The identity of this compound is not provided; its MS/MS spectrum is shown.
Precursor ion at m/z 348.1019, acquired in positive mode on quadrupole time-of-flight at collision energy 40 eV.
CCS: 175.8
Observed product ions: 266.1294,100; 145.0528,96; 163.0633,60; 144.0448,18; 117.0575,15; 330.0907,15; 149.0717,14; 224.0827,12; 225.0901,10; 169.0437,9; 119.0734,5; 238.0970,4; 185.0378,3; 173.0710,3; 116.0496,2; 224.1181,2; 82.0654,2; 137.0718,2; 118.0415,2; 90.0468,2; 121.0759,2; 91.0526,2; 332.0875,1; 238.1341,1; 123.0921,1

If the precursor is [M+H]+, then M = 348.1019 - 1.0073 = 347.0946 Da.
A 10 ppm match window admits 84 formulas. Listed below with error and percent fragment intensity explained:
C13H18FN3O5S -1.4 ppm, 100%
C16H17N3O4S +1.9 ppm, 100%
C14H22NO5PS -2.9 ppm, 100%
Parsimony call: C16H17N3O4S (+1.9 ppm, RDBE 10) beats C13H18FN3O5S, which covers the fragments equally but needs more heteroatom kinds.
Diagnostic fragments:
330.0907 C16H16N3O3S+, loss of water (H2O)
185.0378 C7H9N2O2S+, loss of C9H9NO2
169.0437 C7H9N2OS+, loss of C9H9NO3
163.0633 C9H9NO2+, loss of C7H9N2O2S
145.0528 C9H7NO+, loss of C7H11N2O3S
144.0448 C9H6NO+, loss of C7H12N2O3S
119.0734 C8H9N+, loss of C8H9N2O4S
117.0575 C8H7N+, loss of C8H11N2O4S
Thus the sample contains 1-{5H,6H,7H,8H-imidazo[1,2-a]pyridine-2-sulfonyl}-2,3-dihydro-1H-indole-7-carboxylic acid (C16H17N3O4S), drawn as O=C(O)c1cccc2c1N(S(=O)(=O)c1cn3c(n1)CCCC3)CC2.
